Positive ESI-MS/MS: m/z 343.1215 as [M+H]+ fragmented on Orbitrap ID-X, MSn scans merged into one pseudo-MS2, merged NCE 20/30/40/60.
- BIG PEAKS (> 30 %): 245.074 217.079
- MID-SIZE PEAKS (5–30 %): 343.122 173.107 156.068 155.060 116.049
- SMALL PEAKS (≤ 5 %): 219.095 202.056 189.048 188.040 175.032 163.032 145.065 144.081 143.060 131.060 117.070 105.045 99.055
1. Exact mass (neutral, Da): 342.1150
2. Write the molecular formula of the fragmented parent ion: C17H19N4O2S+
3. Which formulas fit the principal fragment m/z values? 245.074 C13H13N2OS+; 217.079 C12H13N2S+; 155.060 C10H7N2+
4. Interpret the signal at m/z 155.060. C10H7N2+
5. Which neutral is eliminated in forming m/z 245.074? C4H6N2O
6. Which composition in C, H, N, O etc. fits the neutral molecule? C17H18N4O2S
7. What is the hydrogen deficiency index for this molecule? 11
8. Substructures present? amide; nitrile; thioether; pyridine
9. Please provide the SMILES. Cc1cc(NC(=O)CSc2nc3c(cc2C#N)CCCCC3)no1
